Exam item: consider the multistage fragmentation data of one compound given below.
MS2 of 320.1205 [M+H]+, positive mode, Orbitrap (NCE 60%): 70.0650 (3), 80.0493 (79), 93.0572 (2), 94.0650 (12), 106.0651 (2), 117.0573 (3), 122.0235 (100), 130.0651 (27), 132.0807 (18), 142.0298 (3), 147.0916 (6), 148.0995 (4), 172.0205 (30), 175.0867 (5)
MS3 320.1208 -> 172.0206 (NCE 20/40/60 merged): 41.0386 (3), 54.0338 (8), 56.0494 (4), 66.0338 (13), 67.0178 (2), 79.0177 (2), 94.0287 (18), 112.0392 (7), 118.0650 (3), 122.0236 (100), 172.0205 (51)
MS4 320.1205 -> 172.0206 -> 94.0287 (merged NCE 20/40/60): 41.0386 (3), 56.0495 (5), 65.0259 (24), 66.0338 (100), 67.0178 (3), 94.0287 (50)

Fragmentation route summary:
C16H16F2N3O2+ -(C9H12N2)-> C7H4F2NO2+ -(C2F2O)-> C5H4NO+
formula	C16H15F2N3O2
smiles	O=C(c1ccc(OC(F)F)nc1)N1CCCC1c1ccncc1
